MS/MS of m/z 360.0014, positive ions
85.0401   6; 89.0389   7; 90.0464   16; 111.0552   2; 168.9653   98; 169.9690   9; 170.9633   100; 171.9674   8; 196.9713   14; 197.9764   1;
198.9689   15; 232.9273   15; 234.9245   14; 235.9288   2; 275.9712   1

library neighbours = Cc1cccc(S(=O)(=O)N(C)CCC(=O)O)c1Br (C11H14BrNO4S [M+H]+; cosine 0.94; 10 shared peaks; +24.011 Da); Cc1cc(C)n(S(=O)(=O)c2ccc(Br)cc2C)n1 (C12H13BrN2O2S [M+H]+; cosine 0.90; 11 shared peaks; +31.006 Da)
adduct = [M+H]+
formula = C12H14BrN3O3S
smiles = Cc1noc(C(C)NS(=O)(=O)c2ccc(Br)c(C)c2)n1
instrument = Bruker timsTOF Pro 2
collision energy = 40 eV
ccs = 172.9
